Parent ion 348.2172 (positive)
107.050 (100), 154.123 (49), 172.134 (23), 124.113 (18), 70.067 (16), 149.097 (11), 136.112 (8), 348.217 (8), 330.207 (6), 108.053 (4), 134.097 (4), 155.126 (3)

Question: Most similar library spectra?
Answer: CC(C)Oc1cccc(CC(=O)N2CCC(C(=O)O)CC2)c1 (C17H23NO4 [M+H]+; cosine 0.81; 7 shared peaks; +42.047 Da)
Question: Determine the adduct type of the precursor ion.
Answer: [M+H]+
Question: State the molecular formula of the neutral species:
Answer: C20H29NO4
Question: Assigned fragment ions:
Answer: 172.134 C9H18NO2+; 154.123 C9H16NO+; 124.113 C8H14N+; 107.050 C7H7O+; 70.067 C4H8N+
Question: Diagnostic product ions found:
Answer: 107.050 = hydroxybenzyl; 70.067 = pyrrolinium (proline/pyrrolidine immonium)
Question: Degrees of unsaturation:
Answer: 7
Question: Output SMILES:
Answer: CC(C)Oc1ccc(CC(=O)N2CCCC2C2COCCC2O)cc1
Question: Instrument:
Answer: Bruker timsTOF Pro 2
Question: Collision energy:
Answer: 40 eV
Question: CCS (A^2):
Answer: 189.2
